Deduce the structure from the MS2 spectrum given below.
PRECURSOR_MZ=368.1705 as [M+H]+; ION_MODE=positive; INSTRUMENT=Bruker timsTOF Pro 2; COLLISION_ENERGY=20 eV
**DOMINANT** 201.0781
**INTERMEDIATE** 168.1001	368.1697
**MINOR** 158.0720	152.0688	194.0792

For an [M+H]+ ion, the uncharged species has mass 368.1705 - 1.0073 = 367.1632 Da.
Taking C17H20F3N5O from the 57 candidates at 10 ppm (+3.3 ppm error, RDBE 9).
Interpreting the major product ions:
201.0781 C10H9N4O+, loss of C7H12F3N
168.1001 C7H13F3N+, loss of C10H8N4O
152.0688 C6H9F3N+, loss of C11H12N4O
Annotation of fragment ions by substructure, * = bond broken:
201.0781 *C(=O)NCc1ncnn1-c1ccccc1
168.1001 *N1CCC(C(F)(F)F)C1(C)C
Annotation: CC1(C)C(C(F)(F)F)CCN1C(=O)NCc1ncnn1-c1ccccc1, C17H20F3N5O
